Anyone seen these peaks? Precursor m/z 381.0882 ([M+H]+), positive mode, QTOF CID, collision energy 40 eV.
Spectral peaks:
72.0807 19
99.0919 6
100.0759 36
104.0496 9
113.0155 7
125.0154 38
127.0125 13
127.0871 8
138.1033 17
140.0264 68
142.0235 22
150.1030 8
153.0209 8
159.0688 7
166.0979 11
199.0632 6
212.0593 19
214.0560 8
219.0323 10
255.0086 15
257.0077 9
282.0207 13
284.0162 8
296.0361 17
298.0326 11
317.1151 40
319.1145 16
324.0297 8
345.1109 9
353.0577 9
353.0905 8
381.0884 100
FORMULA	C17H18Cl2N4O2
SMILES	CCN1CCN(c2cnn(-c3ccc(C)c(Cl)c3)c(=O)c2Cl)CC1=O
